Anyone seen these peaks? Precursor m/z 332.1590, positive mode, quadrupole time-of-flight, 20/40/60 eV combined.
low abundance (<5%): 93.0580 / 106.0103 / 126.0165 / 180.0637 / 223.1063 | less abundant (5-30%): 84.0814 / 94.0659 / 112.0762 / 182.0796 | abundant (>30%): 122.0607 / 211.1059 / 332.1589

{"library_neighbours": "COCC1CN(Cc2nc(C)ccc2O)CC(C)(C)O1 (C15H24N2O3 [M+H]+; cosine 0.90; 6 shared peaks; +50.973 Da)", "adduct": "[M+H]+", "formula": "C15H20F3N3O2", "fragments": "211.1059 C8H14F3N2O+, 182.0796 C7H11F3NO+, 112.0762 C6H10NO+, 84.0814 C5H10N+", "smiles": "N1(Cc2nc(C)ccc2O)CCCC(C(=O)NCC(F)(F)F)C1"}
